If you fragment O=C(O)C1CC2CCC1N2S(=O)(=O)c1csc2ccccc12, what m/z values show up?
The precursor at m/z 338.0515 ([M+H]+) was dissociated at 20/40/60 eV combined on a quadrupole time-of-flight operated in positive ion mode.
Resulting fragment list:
LARGE at m/z 320.042 [C15H14NO3S2+] / 196.973 [C8H5O2S2+] / 149.006 / 133.011 [C8H5S+] / 89.039 [C7H5+].
MEDIUM at m/z 338.052 [C15H16NO4S2+] / 292.046 [C14H14NO2S2+] / 256.080 / 240.085 / 180.978 [C8H5OS2+] / 123.068 [C7H9NO+] / 121.011.
SMALL at m/z 274.090 / 264.015 [C12H10NO2S2+] / 212.054 / 122.060 [C7H8NO+] / 81.070 [C6H9+].
CCS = 166.3
